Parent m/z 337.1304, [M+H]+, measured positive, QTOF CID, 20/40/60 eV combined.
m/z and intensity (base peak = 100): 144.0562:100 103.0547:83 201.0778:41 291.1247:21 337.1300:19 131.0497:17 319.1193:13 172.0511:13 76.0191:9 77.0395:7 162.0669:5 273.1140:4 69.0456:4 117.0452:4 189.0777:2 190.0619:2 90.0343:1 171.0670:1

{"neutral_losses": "H2O (water) to 319.1193, CH2O2 (formic acid (or H2O + CO)) to 291.1247", "formula": "C18H16N4O3", "smiles": "O=C(NCC(C(=O)O)c1ccccc1)c1cc(-n2cccn2)ccn1"}
